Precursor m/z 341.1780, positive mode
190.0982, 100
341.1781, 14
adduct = [M+H]+
neutral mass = 340.1699
candidate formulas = C16H30F2OS2 (+0.3 ppm), C13H29ClN4O2S (+2.2 ppm), C19H21FN4O (+2.3 ppm), C13H26ClFN4O3 (+8.8 ppm), C21H24O4 (+9.6 ppm); 42 CHNOPSFCl formulas within 10 ppm
formula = C19H21FN4O
smiles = C1CN(c2ccccn2)CC1NC(=O)N1CCc2cc(F)ccc2C1
name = 6-fluoro-N-[1-(pyridin-2-yl)pyrrolidin-3-yl]-1,2,3,4-tetrahydroisoquinoline-2-carboxamide
instrument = Bruker timsTOF Pro 2
collision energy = 20 eV
ccs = 181.7
